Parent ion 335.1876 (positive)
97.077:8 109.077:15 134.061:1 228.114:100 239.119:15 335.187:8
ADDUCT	[M+H]+
NEUTRAL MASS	334.1794
FORMULA	C20H22N4O
SMILES	c1cccc(N(C)C(=O)c2cccc(NCc3cn(C)nc3C)c2)c1
INSTRUMENT	Bruker timsTOF Pro 2
COLLISION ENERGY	20 eV
CCS	178.0
